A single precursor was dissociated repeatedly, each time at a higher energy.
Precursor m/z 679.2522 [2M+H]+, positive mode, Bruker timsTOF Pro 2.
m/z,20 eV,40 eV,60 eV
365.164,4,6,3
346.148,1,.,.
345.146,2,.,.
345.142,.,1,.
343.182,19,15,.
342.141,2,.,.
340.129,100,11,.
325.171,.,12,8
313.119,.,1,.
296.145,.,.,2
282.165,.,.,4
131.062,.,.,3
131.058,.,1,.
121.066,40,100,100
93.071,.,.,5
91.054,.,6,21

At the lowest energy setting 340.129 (C18H18N3O4+) is the base peak; at the highest, 121.066 (C8H9O+) is.
Provide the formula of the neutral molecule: C18H17N3O4
Translate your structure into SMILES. c1cccc(CNC(=O)Cn2c(-c3ccccc3)noc2=O)c1OC
